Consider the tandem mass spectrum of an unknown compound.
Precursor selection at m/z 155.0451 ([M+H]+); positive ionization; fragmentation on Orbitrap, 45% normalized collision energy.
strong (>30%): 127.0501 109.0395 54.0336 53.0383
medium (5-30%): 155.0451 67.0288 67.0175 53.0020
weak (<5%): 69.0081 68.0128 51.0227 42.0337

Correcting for [M+H]+, the parent compound comes out at 155.0451 - 1.0073 = 154.0378 Da.
Of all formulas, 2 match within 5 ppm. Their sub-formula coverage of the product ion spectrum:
C6H6N2O3 -0.1 ppm, 100%
C4H8F2N2S +1.3 ppm, 42%
Second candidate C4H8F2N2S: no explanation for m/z 127.0501. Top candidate C6H6N2O3: C5H7N2O2+.
The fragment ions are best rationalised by C6H6N2O3 (delta -0.1 ppm, RDBE 5).
Product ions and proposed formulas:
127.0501 C5H7N2O2+, loss of carbon monoxide (CO)
109.0395 C5H5N2O+, loss of formic acid (or H2O + CO) (CH2O2)
67.0288 C3H3N2+, loss of C3H4O3
Which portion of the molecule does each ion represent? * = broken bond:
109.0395 *c1n[nH]c(C)cc1=O
Formula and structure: C6H6N2O3; Cc1cc(=O)c(C(=O)O)n[nH]1
